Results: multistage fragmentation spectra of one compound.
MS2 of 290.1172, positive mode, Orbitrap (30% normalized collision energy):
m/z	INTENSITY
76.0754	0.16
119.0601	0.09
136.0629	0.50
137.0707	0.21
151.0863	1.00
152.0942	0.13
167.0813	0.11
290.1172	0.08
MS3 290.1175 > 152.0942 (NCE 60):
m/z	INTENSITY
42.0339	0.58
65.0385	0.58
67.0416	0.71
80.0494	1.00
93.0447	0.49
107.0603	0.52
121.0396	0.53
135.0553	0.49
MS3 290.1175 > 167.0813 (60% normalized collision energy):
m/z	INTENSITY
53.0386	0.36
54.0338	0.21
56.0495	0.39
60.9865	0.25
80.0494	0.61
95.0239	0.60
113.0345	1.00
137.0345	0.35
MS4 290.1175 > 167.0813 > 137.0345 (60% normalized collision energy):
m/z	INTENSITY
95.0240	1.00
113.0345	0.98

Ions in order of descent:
C11H20N3O4S+ -(C3H8NO3S)-> C8H12N2O+
C11H20N3O4S+ -(C3H9NO2S)-> C8H11N2O2+ -(C2H6)-> C6H5N2O2+
{"adduct": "[M+H]+", "formula": "C11H19N3O4S", "smiles": "CCNS(=O)(=O)c1cc(OC)ncc1NCCOC", "name": "N-ethyl-2-methoxy-5-[(2-methoxyethyl)amino]pyridine-4-sulfonamide"}
